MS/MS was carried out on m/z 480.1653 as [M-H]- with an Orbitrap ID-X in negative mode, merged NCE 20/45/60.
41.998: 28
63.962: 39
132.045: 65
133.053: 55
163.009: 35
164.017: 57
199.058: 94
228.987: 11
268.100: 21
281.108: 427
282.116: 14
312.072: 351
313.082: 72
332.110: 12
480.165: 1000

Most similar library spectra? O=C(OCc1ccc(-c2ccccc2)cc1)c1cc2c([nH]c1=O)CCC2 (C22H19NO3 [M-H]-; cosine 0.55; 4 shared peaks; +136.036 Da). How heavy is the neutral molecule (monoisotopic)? 481.1745. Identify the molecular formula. C27H31NO3S2. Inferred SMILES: CCCCCCS(=O)(=O)NC(=O)c1ccc(CSCc2ccc(-c3ccccc3)cc2)cc1.
